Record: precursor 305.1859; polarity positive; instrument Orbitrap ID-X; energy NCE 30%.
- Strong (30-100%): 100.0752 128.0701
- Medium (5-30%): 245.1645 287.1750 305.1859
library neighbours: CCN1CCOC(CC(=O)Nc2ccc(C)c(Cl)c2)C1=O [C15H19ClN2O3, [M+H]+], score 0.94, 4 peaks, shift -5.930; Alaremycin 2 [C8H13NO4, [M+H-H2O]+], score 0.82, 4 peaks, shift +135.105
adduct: [M+H]+
formula: C17H24N2O3
fragments: 287.1750 C17H23N2O2+, 245.1645 C15H21N2O+, 128.0701 C6H10NO2+, 100.0752 C5H10NO+
neutral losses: H2O (water) to 287.1750
diagnostic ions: 100.0752 = methylene-morpholinium
smiles: CCN1CCOC(CC(=O)Nc2ccc(C(C)C)cc2)C1=O
